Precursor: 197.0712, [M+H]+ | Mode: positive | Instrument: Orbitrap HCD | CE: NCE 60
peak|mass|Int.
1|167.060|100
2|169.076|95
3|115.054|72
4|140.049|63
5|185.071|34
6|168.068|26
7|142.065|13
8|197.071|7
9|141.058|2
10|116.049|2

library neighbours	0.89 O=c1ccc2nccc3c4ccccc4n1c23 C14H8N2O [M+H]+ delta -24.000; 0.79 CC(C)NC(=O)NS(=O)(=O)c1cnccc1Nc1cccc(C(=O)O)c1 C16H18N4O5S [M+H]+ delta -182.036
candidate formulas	C4H10ClFN6 (-0.1 ppm), C12H8N2O (+1.3 ppm), C9H9FN2O2 (-4.5 ppm)
formula	C12H8N2O
fragments	169.076 C11H9N2+; 168.068 C11H8N2+; 167.060 C11H7N2+
rdbe	10
class	Harmala alkaloids
smiles	O=Cc1nccc2c1[nH]c1ccccc12
name	9H-pyrido[3,4-b]indole-1-carbaldehyde
reported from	Picrasma quassioides
